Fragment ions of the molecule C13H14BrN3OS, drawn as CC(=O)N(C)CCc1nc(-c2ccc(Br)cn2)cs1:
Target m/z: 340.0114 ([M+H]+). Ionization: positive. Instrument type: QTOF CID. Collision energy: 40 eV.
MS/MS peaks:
134.007 (3), 135.014 (14), 213.932 (31), 254.959 (7, C9H8BrN2S+), 266.959 (100, C10H8BrN2S+)
